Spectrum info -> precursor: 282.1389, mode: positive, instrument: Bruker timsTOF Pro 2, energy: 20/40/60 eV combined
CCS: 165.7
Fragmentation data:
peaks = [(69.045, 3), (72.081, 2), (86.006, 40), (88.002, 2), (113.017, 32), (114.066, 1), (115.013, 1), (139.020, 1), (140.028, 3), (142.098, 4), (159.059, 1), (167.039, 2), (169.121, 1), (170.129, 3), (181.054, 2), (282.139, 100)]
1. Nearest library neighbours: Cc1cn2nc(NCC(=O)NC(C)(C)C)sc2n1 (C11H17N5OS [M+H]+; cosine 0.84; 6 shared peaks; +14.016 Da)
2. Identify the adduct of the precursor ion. [M+H]+
3. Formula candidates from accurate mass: C12H25ClNO2P (+1.7 ppm), C9H20FN5O2S (-2.0 ppm), C12H19N5OS (+2.1 ppm), C10H24N3O2PS (-3.8 ppm); 18 CHNOPSFCl formulas within 10 ppm
4. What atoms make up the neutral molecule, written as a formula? C12H19N5OS
5. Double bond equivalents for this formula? 6
6. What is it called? N,N-diethyl-2-[methyl({6-methylimidazo[2,1-b][1,3,4]thiadiazol-2-yl})amino]acetamide
7. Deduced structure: n1c(C)cn2nc(N(C)CC(=O)N(CC)CC)sc12
